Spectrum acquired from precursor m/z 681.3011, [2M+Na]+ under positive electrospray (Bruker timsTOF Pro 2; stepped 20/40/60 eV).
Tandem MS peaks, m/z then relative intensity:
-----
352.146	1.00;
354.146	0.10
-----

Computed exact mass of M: 329.1562. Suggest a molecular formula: C18H23N3OS.
